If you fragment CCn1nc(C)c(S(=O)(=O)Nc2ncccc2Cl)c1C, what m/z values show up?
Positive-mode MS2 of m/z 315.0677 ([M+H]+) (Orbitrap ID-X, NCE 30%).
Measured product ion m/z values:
Large (> 30 %): m/z 187.0535 125.1072
Medium (5–30 %): m/z 123.0915 70.0650 249.0904 124.0994
Small (≤ 5 %): m/z 111.0915 139.0865 315.0682 141.0214
